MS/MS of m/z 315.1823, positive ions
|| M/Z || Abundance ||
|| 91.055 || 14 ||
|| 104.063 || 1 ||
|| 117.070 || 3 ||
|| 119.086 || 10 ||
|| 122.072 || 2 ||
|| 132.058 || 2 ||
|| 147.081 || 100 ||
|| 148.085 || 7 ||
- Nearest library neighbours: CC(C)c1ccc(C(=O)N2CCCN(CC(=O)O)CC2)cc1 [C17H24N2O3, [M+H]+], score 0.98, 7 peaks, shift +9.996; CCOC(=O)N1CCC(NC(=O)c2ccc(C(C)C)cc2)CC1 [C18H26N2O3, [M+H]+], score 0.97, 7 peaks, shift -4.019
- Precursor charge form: [M+H]+
- Possible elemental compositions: C10H22N10S (+0.2 ppm), C17H22N4O2 (+2.4 ppm), C10H27N4O5P (+9.9 ppm); 28 CHNOPSFCl formulas within 10 ppm
- Empirical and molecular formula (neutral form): C17H22N4O2
- Formula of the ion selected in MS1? C17H23N4O2+
- Determine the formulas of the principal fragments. 147.081 C10H11O+; 119.086 C9H11+; 91.055 C7H7+
- Hallmark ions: 91.055 = benzyl/tropylium
- Annotated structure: CC(C)c1ccc(C(=O)NCc2nnc(C3CCOC3)[nH]2)cc1
- What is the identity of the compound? N-{[5-(oxolan-3-yl)-4H-1,2,4-triazol-3-yl]methyl}-4-(propan-2-yl)benzamide
- Instrument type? Bruker timsTOF Pro 2
- Which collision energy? 40 eV
- CCS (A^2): 184.5
